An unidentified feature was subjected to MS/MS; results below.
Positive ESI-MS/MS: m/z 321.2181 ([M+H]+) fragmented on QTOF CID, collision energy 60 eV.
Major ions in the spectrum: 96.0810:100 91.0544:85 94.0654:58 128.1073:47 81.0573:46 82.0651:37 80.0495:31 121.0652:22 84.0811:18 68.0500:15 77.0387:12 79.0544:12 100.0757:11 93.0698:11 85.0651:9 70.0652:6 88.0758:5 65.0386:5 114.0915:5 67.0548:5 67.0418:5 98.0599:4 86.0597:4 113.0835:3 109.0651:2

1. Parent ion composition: C18H29N2O3+
2. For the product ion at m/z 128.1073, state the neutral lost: C11H15NO2
3. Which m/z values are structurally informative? 77.0387 = phenyl
4. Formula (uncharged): C18H28N2O3
5. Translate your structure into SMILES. COC1CC(CN(C)C(=O)CCOc2cccc(C)c2)N(C)C1
